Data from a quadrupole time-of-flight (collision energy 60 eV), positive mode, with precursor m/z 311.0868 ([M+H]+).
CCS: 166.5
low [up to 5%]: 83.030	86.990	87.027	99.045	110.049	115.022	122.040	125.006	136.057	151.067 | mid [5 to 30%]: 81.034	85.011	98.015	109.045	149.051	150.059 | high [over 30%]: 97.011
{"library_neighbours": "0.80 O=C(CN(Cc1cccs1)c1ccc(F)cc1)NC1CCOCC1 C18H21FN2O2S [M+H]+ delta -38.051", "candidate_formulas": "C14H15FN2O3S (+2.5 ppm), C9H16ClFN6OS (+5.3 ppm), C6H14ClF3N6O3 (+8.8 ppm); 67 CHNOPSFCl formulas within 10 ppm", "formula": "C14H15FN2O3S", "fragments": "151.067 C8H8FN2+, 149.051 C8H6FN2+, 109.045 C7H6F+", "rdbe": "8", "smiles": "Cc1ccc(-c2noc(CC3CCCS3(=O)=O)n2)cc1F"}
